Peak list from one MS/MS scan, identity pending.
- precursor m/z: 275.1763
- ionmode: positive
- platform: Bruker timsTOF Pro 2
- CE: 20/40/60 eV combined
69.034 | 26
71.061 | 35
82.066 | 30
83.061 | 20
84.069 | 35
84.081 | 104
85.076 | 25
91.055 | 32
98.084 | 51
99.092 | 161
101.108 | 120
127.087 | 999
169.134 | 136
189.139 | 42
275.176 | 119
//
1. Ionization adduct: [M+H]+
2. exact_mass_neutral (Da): 274.1681
3. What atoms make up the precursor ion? C16H23N2O2+
4. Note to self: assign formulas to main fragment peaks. 169.134 C9H17N2O+, 127.087 C6H11N2O+, 99.092 C5H11N2+
5. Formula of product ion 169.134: C9H17N2O+
6. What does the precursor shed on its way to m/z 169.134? C7H6O
7. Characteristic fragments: 91.055 = benzyl/tropylium
8. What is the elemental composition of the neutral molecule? C16H22N2O2
9. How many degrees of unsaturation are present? 7
10. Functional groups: amide, secondary amine, benzene ring, piperazine
11. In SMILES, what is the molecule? CC1CN(C(=O)C2CCOC2c2ccccc2)CCN1
